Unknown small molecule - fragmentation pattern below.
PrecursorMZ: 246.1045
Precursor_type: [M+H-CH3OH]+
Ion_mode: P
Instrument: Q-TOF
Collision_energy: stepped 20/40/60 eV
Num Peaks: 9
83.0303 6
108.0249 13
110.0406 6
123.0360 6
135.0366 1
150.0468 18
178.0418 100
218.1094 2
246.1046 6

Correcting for [M+H-CH3OH]+, the parent compound comes out at 246.1045 + 31.0189 = 277.1234 Da.
18 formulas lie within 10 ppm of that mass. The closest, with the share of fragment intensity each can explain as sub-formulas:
C11H17F2N3O3 -1.3 ppm, 16%
C14H16FN3O2 +2.8 ppm, 94%
C12H21FNO3P -3.1 ppm, 17%
C7H13F2N9O +8.4 ppm, 28%
Taking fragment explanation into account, C14H16FN3O2 ranks highest (+2.8 ppm; RDBE 8).
Assign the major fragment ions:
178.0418 C8H5FN3O+, loss of C5H8
150.0468 C7H5FN3+, loss of C6H8O
Observed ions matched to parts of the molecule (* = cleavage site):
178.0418 *C(=O)Nc1nc2ccc(F)cc2[nH]1
150.0468 *Nc1nc2ccc(F)cc2[nH]1
The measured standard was 2-cyclopropyl-N-(6-fluoro-1H-1,3-benzodiazol-2-yl)-2-methoxypropanamide (C14H16FN3O2), SMILES N(C(=O)C(C)(OC)C1CC1)c1nc2ccc(F)cc2[nH]1.
